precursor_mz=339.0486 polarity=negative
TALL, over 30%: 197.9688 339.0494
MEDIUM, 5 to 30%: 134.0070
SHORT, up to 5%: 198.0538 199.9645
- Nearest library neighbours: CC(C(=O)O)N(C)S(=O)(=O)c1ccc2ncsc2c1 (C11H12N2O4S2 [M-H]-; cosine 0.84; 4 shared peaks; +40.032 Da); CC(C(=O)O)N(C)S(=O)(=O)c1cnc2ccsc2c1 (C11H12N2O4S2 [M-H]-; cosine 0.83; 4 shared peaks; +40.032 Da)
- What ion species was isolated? [M-H]-
- Monoisotopic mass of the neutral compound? 340.0551
- Formula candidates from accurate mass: C14H16N2O4S2 (+2.1 ppm), C19H13FO3S (-3.1 ppm), C15H15ClFN2O2P (+4.4 ppm), C20H11F3S (+7.4 ppm), C10H18ClN4O3PS (+9.7 ppm); 119 CHNOPSFCl formulas within 10 ppm
- Predicted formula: C14H16N2O4S2
- Major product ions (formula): 197.9688 C7H4NO2S2-, 134.0070 C7H4NS-
- Moieties: carboxylic acid, sulfonamide, pyridine, piperidine, thiophene
- Canonical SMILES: CC1CCCN(S(=O)(=O)c2cnc3ccsc3c2)C1C(=O)O
- Which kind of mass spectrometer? Bruker timsTOF Pro 2
- Energy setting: 20 eV
- Collision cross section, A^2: 173.2
